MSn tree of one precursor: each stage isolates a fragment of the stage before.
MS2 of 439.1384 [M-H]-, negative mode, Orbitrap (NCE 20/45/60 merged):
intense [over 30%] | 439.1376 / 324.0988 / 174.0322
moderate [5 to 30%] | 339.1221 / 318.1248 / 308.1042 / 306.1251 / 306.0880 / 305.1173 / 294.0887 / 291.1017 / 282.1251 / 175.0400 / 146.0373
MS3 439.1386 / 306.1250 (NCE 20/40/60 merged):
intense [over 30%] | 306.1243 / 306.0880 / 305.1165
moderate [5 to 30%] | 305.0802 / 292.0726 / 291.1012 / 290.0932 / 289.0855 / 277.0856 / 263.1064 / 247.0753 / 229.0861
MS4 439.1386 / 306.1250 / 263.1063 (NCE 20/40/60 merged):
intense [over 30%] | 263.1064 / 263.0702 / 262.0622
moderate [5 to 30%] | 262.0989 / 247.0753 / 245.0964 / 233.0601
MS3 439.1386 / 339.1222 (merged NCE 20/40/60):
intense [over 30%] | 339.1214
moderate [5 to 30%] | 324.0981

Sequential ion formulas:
C24H23O8-, minus C4H5O5 gives C20H18O3-, minus C2H3O gives C18H15O2-
C24H23O8-, minus C4H4O3 gives C20H19O5-
1. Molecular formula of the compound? C24H24O8
2. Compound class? Phenylpropanoids and polyketides / Depsides and depsidones
3. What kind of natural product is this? Polyketides > Aromatic polyketides > Depsidones
4. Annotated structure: CC=C(C)c1cc(OC)c(C)c2c1Oc1c(CO)c(O)cc(C(C)=CC(=O)O)c1C(=O)O2
5. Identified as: Auranticin A
6. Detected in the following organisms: Pycnidiophora aurantiaca
